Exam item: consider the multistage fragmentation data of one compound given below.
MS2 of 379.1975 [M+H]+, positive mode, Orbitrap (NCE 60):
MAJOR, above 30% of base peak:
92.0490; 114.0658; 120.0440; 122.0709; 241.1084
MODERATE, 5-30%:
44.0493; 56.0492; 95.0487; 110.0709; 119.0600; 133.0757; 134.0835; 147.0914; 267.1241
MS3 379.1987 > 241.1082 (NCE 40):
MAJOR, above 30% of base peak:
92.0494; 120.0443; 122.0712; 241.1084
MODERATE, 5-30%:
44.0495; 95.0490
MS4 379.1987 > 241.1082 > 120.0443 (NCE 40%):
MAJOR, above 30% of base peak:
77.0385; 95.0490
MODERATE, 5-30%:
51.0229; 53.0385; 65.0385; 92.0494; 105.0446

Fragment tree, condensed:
C19H23N8O+ -(C6H10N4)-> C13H13N4O+ -(C6H7N3)-> C7H6NO+
Question: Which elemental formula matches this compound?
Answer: C19H22N8O
Question: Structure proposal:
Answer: Cc1nc(CN2CCN(c3ccc(C(=O)Nc4ccccc4)nn3)CC2)n[nH]1
